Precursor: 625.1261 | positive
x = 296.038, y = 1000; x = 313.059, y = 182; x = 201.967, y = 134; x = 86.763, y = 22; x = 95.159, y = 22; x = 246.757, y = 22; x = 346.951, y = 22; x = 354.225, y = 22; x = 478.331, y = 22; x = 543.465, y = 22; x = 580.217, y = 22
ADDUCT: [2M+H]+
FORMULA: C12H17BrN4O
PRECURSOR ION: C24H35Br2N8O2+
FRAGMENTS: 296.038 C12H15BrN3O+
GROUPS: amide, primary amine, pyrazole, aryl bromide
SMILES: NC1CC2CC(C(=O)NCc3[nH]ncc3Br)CC12
INSTRUMENT: Bruker timsTOF Pro 2
COLLISION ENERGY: 40 eV
CCS: 243.1
